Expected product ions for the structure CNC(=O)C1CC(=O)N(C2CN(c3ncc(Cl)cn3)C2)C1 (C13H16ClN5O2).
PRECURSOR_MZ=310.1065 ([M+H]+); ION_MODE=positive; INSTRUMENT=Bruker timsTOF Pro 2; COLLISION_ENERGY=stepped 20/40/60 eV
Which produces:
> 112.991 | 12
> 115.006 | 4
> 126.056 | 5
> 141.023 | 2
> 142.017 | 27
> 168.033 | 56
> 180.033 | 4
> 181.098 | 3
> 197.060 | 3
> 292.096 | 5
> 310.108 | 100
Collision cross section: 162.4
